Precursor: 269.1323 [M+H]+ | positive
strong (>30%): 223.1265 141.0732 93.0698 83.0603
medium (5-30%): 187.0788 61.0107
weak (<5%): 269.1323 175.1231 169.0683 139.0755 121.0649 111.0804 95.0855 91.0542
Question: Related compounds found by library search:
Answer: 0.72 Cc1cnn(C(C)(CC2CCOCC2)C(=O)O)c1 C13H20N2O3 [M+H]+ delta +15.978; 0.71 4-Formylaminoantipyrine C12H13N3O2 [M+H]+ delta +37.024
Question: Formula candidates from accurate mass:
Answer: C13H17F5 (-0.1 ppm), C21H16 (-0.7 ppm), C13H20N2O2S (+1.8 ppm), C11H25O3PS (-4.4 ppm); 11 CHNOPSFCl formulas within 5 ppm
Question: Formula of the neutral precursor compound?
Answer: C13H20N2O2S
Question: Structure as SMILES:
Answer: CSCC1CCC(C(=O)O)(n2cc(C)cn2)CC1
Question: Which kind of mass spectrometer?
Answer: Orbitrap ID-X
Question: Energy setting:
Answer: 30% (normalized)
